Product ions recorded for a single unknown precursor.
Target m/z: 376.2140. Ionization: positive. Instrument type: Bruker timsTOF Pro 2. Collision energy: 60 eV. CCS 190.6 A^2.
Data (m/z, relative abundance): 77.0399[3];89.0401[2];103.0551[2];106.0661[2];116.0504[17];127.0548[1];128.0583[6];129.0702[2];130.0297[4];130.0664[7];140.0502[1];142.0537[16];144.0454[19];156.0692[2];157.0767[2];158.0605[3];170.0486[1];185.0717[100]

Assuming [M+H]+, what neutral mass results? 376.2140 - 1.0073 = 375.2067 Da.
Considering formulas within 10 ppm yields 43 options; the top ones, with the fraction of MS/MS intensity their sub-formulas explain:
C19H26FN5O2 -0.9 ppm, 99%
C22H25N5O +2.2 ppm, 98%
C19H29N5OS -6.8 ppm, 98%
Tied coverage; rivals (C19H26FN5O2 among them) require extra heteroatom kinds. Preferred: C22H25N5O, +2.2 ppm, RDBE 13.
Explaining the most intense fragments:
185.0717 C11H9N2O+, loss of C11H17N3
142.0537 C9H6N2+, loss of C13H20N3O
130.0664 C9H8N+, loss of C13H18N4O
116.0504 C8H6N+, loss of C14H20N4O
Matched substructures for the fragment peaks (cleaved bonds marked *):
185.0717 *C(=O)c1cn(C)nc1-c1ccccc1
142.0537 *c1cn(*)nc1-c1ccccc1
Identified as 1-(1-methyl-3-phenyl-1H-pyrazole-4-carbonyl)-4-[1-(pyridin-2-yl)ethyl]piperazine (C22H25N5O); SMILES: n1ccccc1C(C)N1CCN(C(=O)c2cn(C)nc2-c2ccccc2)CC1
FYI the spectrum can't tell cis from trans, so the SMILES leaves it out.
